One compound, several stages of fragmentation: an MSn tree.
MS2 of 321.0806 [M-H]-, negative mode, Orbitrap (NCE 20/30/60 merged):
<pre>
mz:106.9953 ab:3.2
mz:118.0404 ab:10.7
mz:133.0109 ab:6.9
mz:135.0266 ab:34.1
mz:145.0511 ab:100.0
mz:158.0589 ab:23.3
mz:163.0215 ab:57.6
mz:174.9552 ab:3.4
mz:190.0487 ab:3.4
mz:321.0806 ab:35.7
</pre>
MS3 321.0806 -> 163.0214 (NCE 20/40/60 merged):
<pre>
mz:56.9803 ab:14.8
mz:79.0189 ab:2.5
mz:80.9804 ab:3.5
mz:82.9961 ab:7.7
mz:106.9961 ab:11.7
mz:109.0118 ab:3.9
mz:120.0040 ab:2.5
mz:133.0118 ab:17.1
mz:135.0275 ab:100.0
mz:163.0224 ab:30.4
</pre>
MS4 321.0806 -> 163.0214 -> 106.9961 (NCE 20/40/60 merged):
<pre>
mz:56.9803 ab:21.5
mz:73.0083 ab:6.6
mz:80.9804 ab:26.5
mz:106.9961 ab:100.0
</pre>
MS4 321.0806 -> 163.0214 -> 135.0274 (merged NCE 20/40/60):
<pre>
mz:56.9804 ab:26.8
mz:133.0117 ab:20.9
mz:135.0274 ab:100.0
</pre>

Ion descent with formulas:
C17H13N4OS- -(C8H6N4)-> C9H7OS- -(C3H4O)-> C6H3S-
C17H13N4OS- -(C8H6N4)-> C9H7OS- -(CO)-> C8H7S-
formula	C17H14N4OS
smiles	c1coc(C(CNc2ncnc3ncccc23)c2ccsc2)c1
